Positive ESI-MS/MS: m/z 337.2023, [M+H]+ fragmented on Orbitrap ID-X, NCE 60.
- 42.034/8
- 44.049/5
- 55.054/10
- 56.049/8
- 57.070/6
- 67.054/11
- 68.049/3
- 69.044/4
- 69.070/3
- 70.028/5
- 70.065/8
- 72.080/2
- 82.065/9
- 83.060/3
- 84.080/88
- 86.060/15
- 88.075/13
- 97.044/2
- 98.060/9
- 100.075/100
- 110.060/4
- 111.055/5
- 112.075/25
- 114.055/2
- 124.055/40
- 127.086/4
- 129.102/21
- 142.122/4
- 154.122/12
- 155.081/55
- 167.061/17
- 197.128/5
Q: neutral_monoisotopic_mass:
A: 336.1962
Q: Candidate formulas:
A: C17H25FN4O2 (-3.4 ppm), C19H28O5 (+4.0 ppm), C17H30F2O2S (+4.7 ppm); 14 CHNOPSFCl formulas within 5 ppm
Q: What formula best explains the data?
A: C17H25FN4O2
Q: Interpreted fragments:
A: 155.081 C7H11N2O2+, 124.055 C7H7FN+, 112.075 C6H10NO+, 100.075 C5H10NO+, 84.080 C5H10N+
Q: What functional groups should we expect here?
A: tertiary amine; urea; pyridine; morpholine; pyrrolidine; aryl fluoride
Q: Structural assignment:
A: CC(NC(=O)N1CC(C)C(N2CCOCC2)C1)c1cncc(F)c1
